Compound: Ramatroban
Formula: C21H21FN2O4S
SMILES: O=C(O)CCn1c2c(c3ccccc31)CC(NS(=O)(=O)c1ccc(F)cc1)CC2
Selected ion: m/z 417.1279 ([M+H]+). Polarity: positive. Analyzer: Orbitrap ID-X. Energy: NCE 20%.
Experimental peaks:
strong (>30%): 242.1177
medium (5-30%): 216.1020
weak (<5%): 119.0852 417.1287
